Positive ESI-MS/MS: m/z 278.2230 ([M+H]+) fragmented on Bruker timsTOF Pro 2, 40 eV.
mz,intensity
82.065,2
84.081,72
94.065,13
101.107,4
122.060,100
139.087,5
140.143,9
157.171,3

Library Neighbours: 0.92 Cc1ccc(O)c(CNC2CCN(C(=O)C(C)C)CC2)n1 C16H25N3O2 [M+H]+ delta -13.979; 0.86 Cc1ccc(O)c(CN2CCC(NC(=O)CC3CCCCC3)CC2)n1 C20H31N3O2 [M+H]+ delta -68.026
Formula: C16H27N3O
Precursor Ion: C16H28N3O+
Rdbe: 5
Smiles: Cc1ccc(O)c(CNC2CCN(C(C)(C)C)CC2)n1
